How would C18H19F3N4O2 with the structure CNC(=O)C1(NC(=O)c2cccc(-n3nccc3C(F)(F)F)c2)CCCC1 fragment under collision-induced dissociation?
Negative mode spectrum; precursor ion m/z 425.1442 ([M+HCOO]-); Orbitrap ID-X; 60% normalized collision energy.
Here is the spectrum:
mz,intensity
41.9981,140
44.9977,59
124.0763,34
135.0169,999
138.0429,55
167.0819,389
